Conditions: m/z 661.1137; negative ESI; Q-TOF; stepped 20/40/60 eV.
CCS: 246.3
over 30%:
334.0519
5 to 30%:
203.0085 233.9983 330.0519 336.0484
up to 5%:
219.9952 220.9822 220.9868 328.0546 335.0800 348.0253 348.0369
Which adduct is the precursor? [2M-H]-
Neutral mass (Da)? 331.0602
What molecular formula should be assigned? C13H12F3N3O2S
